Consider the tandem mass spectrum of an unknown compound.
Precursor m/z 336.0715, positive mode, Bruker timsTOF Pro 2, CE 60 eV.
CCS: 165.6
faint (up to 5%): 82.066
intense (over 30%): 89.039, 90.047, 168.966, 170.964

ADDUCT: [M+H]+
FRAGMENTS: 168.966 C7H6Br+, 90.047 C7H6+, 89.039 C7H5+
FORMULA: C15H18BrN3O
RDBE: 8
SMILES: Cc1noc(C2CCN(Cc3ccccc3Br)CC2)n1
NAME: 1-[(2-bromophenyl)methyl]-4-(3-methyl-1,2,4-oxadiazol-5-yl)piperidine
